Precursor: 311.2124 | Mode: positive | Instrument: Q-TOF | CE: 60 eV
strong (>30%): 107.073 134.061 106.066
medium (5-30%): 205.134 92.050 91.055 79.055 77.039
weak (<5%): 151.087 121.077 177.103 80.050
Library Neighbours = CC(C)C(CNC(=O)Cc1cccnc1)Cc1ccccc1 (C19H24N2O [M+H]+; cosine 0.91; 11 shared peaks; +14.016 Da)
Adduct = [M+H]+
Neutral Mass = 310.2045
Candidate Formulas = C20H26N2O (+2.0 ppm), C15H26F4N2 (+6.2 ppm), C16H32ClFO2 (-7.6 ppm); 17 CHNOPSFCl formulas within 10 ppm
Formula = C20H26N2O
Groups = amide, benzene ring, pyridine
Smiles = Cc1ccc(CC(=O)NCC(Cc2ccccc2)C(C)C)cn1
